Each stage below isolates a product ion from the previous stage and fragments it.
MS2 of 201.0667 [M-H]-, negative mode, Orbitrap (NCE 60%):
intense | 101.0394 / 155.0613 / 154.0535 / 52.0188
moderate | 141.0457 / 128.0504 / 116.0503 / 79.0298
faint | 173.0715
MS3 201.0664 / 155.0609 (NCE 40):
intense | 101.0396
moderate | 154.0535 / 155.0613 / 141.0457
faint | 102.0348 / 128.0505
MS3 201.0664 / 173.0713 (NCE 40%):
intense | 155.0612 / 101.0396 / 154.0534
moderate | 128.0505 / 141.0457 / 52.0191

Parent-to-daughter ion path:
C11H9N2O2-, minus CH2O2 gives C10H7N2-
C11H9N2O2-, minus CO gives C10H9N2O-
Formula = C11H10N2O2
Smiles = O=C(O)Cn1ccc(-c2ccccc2)n1
